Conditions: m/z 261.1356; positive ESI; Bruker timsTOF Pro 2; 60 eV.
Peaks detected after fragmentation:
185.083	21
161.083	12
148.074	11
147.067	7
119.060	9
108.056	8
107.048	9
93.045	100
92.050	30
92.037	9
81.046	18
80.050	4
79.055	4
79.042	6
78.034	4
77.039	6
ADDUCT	[M+H]+
FORMULA	C13H16N4O2
SMILES	c1cc[nH]c1-c1nnc2n1CCC(C(=O)OC)CC2
NAME	methyl 3-(1H-pyrrol-2-yl)-5H,6H,7H,8H,9H-[1,2,4]triazolo[4,3-a]azepine-7-carboxylate
